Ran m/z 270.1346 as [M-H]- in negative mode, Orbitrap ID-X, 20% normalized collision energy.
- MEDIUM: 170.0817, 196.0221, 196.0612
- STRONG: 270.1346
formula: C13H21NO5
fragments: 196.0612 C9H10NO4-, 170.0817 C8H12NO3-
smiles: CC(C)(C)OC(=O)N1C2CCC(C(O)C2)C1C(=O)O
